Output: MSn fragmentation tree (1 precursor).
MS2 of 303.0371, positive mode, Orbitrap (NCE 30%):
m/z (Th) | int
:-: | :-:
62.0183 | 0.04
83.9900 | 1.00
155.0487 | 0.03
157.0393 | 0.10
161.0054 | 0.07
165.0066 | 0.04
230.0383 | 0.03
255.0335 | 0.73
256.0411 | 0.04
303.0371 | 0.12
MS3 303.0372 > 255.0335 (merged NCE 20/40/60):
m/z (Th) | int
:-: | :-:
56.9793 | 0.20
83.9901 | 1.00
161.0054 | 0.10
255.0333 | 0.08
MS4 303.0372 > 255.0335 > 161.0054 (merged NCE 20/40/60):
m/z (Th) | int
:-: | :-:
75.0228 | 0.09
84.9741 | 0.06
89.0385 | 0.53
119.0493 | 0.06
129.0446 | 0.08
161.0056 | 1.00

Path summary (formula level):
C13H11N4OS2+ -(CH4S)-> C12H7N4OS+
ADDUCT: [M+H]+
FORMULA: C13H10N4OS2
NAME: 6-(1-benzofuran-2-yl)-3-[(methylsulfanyl)methyl][1,2,4]triazolo[3,4-b][1,3,4]thiadiazole
SMILES: CSCc1nnc2sc(-c3cc4ccccc4o3)nn12
